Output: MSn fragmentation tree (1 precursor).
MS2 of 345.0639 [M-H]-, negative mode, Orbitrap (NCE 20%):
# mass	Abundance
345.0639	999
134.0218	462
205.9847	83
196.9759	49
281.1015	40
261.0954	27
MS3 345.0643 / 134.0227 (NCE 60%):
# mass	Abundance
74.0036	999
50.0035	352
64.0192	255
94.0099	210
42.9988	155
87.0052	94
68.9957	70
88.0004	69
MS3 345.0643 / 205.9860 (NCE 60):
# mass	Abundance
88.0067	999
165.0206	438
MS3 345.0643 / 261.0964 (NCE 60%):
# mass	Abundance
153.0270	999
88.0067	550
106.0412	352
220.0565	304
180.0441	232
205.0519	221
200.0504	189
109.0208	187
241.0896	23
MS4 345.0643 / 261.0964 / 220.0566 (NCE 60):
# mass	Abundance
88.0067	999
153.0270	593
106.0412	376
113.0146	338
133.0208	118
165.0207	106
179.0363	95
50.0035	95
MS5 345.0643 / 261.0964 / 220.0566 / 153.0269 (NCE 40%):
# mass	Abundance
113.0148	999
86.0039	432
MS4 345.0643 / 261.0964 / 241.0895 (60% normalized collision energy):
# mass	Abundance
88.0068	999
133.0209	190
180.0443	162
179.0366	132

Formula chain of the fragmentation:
C13H12F3N4O2S-, minus C8H9N3O2S gives C5H3F3N-
Suggest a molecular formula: C13H13F3N4O2S
Best-matching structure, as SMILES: O=S(=O)(Nc1cnc(CC2CC2)nc1)c1c[nH]c(C(F)(F)F)c1
